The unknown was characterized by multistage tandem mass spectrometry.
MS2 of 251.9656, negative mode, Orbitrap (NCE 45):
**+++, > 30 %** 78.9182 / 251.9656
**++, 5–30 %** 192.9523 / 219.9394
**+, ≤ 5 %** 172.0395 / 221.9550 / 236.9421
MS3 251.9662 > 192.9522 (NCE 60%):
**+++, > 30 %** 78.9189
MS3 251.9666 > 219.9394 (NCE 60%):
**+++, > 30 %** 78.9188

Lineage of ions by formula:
C10H7BrNO2- -(C2H3O2)-> C8H4BrN-
C10H7BrNO2- -(CH4O)-> C9H3BrNO-
{"adduct": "[M-H]-", "formula": "C10H8BrNO2", "class": "Indoles and derivatives", "np_class": "Alkaloids / Tryptophan alkaloids / Simple indole alkaloids", "smiles": "COC(=O)c1c[nH]c2cc(Br)ccc12", "name": "Methyl 6-bromo-1H-indole-3-carboxylate"}
